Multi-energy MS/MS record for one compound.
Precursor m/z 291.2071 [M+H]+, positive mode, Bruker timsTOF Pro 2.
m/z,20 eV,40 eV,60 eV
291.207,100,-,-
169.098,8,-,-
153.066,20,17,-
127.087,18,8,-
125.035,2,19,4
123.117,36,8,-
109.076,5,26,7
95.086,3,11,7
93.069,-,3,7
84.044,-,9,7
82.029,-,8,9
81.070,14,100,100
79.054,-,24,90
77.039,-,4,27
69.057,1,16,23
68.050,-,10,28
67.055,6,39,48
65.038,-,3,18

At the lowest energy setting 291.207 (C17H27N2O2+) is the base peak; at the highest, 81.070 (C6H9+) is.
Question: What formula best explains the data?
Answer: C17H26N2O2
Question: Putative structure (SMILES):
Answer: C1CCC1C(CC(=O)N1CCC(O)(CC#N)C1)C1CCC1
